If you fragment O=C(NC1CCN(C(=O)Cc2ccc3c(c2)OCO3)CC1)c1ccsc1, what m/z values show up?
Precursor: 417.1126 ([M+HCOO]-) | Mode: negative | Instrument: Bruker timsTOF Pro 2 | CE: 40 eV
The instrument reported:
intense [>30%]: 209.0754 | moderate [5-30%]: 82.9965, 125.0723 | faint [<5%]: 161.0248, 371.1086
CCS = 199.7
